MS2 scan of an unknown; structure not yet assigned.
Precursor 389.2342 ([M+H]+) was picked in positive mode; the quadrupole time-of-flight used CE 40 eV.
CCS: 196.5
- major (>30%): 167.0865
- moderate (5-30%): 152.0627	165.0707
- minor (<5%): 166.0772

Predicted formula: C24H28N4O
SMILES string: c1ccc(C(c2ccccc2)N2CCN(Cc3nnc(C4CCC4)o3)CC2)cc1
